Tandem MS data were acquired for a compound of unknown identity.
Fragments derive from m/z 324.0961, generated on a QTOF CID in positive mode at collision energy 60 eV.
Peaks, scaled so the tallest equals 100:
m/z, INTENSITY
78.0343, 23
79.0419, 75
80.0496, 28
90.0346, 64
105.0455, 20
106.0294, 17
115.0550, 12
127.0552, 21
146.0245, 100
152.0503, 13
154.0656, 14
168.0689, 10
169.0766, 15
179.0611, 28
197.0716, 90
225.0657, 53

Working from [M+H]+: M = 324.0961 - 1.0073 = 323.0888 Da.
Within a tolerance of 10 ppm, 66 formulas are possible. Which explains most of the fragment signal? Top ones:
C8H12F3N9S -0.1 ppm, 100%
C15H12F3N3O2 +2.0 ppm, 100%
C13H9N9O2 +2.8 ppm, 100%
C17H13N3O4 -5.5 ppm, 100%
Fragment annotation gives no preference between C15H12F3N3O2 and C13H9N9O2; C15H12F3N3O2 is the formula (+2.0 ppm, RDBE 10).
With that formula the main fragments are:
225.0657 C13H9N2O2+, loss of C2H4F3N
179.0611 C9H8FN2O+, loss of C6H5F2NO
146.0245 C8H4NO2+, loss of C7H9F3N2
90.0346 C3H5FNO+, loss of C12H8F2N2O
79.0419 C5H5N+, loss of C10H8F3N2O2
Substructures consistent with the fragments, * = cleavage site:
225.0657 *C(=O)c1ccccc1NC(=O)c1ccncc1
146.0245 *C(=O)Nc1ccccc1C(*)=O
79.0419 *c1ccncc1
The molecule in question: N-{2-[(2,2,2-trifluoroethyl)carbamoyl]phenyl}pyridine-4-carboxamide (C15H12F3N3O2), SMILES c1(NC(=O)c2ccncc2)ccccc1C(=O)NCC(F)(F)F.
